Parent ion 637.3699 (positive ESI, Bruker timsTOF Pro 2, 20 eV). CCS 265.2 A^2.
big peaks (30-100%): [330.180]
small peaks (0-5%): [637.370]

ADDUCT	[2M+Na]+
FORMULA	C16H25N3O3
